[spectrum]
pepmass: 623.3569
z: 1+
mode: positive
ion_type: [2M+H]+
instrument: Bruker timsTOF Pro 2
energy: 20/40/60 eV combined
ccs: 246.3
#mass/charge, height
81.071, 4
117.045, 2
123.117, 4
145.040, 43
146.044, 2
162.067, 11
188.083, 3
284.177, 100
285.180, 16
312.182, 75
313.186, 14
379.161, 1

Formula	C17H21N5O
Smiles	CC1CC2CCCCC2N1C(=O)c1cccc(-n2cnnn2)c1
